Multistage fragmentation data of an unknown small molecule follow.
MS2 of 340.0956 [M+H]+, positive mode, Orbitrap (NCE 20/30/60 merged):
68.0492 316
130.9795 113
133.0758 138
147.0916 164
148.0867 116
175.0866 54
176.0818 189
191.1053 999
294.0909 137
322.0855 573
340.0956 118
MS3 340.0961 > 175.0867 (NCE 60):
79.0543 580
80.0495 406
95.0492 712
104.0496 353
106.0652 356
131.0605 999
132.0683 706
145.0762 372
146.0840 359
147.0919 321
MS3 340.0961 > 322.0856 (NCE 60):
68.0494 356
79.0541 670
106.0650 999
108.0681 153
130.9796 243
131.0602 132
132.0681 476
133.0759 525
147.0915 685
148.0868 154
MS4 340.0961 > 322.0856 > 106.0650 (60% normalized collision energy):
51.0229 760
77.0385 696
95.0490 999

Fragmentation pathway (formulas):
C14H18N3O5S+ -(C4H7NO4S)-> C10H11N2O+
C14H18N3O5S+ -(H2O)-> C14H16N3O4S+ -(C7H8N2O4S)-> C7H8N+
1. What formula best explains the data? C14H17N3O5S
2. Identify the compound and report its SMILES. Cn1cc(C(=O)O)c(C2CCCN(S(=O)(=O)c3ccoc3)C2)n1
